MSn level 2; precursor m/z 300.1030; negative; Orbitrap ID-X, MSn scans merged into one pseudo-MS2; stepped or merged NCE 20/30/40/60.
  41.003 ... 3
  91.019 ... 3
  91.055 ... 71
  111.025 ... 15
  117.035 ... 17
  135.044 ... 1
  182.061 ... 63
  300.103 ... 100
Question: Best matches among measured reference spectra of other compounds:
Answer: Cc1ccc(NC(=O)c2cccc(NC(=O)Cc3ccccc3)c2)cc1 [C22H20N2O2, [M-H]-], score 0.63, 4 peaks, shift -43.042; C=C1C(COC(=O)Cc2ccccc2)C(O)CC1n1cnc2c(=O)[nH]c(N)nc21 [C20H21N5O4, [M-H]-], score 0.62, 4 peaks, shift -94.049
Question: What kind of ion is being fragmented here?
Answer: [M-H]-
Question: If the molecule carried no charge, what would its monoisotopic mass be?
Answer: 301.1103
Question: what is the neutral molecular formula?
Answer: C20H15NO2
Question: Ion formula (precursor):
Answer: C20H14NO2-
Question: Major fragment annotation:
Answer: 182.061 C12H8NO-; 117.035 C8H5O-; 91.055 C7H7-
Question: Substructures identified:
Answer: amide, benzene ring, furan
Question: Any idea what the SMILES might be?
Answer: c1cccc(CC(=O)Nc2ccc3c(c2)oc2ccccc23)c1
